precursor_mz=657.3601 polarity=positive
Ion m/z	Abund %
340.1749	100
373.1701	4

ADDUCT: [2M+Na]+
FORMULA: C16H23N5O2
INSTRUMENT: Bruker timsTOF Pro 2
COLLISION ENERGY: 20 eV
CCS: 260.5
